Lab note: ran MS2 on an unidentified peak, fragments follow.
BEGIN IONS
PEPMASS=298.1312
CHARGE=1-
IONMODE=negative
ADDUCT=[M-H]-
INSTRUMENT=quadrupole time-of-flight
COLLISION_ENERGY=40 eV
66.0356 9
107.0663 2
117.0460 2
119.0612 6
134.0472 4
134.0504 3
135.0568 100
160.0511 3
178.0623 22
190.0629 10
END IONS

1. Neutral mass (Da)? 299.1382
2. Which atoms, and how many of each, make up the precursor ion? C15H16N5O2-
3. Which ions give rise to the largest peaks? 190.0629 C9H8N3O2-; 178.0623 C8H8N3O2-; 135.0568 C7H7N2O-; 119.0612 C7H7N2-; 66.0356 C4H4N-
4. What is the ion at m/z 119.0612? C7H7N2-
5. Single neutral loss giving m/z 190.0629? C6H8N2
6. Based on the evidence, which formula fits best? C15H17N5O2
7. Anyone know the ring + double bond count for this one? 10
8. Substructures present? amide; pyrrolidine; imidazole; pyrimidine
9. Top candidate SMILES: O=C(c1cc(=O)[nH]c(C2CC2)n1)N1CCCC1c1ncc[nH]1
